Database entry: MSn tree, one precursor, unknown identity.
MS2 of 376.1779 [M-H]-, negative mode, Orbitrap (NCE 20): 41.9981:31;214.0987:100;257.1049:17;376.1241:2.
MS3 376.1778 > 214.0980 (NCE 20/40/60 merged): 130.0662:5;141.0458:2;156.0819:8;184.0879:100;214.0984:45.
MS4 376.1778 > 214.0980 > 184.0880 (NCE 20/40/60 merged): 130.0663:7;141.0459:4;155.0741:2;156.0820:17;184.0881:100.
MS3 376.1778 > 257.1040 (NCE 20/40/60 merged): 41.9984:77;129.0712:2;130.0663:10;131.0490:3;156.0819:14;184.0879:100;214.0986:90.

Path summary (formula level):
C21H22N5O2- -(C9H10N2O)-> C12H12N3O- -(CH2O)-> C11H10N3-
C21H22N5O2- -(C8H9N)-> C13H13N4O2-
FORMULA: C21H23N5O2
SMILES: Cc1cnccc1CCNC(=O)Nc1cccc(-c2n[nH]c3c2COCC3)c1
